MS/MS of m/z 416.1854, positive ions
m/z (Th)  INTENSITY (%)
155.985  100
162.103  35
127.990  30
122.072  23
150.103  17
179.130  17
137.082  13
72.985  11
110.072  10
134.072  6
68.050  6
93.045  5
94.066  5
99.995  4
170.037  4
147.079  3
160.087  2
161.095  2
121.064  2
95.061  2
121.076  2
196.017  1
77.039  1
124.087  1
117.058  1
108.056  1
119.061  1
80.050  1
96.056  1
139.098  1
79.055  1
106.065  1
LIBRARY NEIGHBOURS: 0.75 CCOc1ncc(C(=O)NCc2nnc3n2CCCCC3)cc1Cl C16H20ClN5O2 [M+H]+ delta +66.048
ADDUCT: [M+H]+
FORMULA: C21H26ClN5O2
FRAGMENTS: 179.130 C9H15N4+, 162.103 C9H12N3+, 155.985 C6H3ClNO2+, 150.103 C8H12N3+, 137.082 C6H9N4+, 127.990 C5H3ClNO+, 122.072 C6H8N3+, 110.072 C5H8N3+
RDBE: 11
SMILES: N(Cc1nnc(C2CC2)n1C1CC1)C(=O)c1cnc(OC2CCCCC2)c(Cl)c1
INSTRUMENT: Bruker timsTOF Pro 2
COLLISION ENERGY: 60 eV
CCS: 215.5
